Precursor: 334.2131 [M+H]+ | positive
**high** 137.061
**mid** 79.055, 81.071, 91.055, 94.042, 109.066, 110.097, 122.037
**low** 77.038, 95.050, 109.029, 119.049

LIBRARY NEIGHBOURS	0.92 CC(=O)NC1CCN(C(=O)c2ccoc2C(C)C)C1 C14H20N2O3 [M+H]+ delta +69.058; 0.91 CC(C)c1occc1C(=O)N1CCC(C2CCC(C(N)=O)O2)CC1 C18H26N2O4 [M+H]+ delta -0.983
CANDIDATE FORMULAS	C18H27N3O3 (+1.7 ppm), C16H32NO4P (-3.2 ppm), C13H28ClN7O (+4.3 ppm), C18H30ClF2N (+7.0 ppm), C14H23N9O (+9.8 ppm); 18 CHNOPSFCl formulas within 10 ppm
FORMULA	C18H27N3O3
SMILES	CC(C)c1occc1C(=O)N1CCC(N2CCCC2C(N)=O)CC1
INSTRUMENT	Bruker timsTOF Pro 2
COLLISION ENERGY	60 eV
CCS	249.2
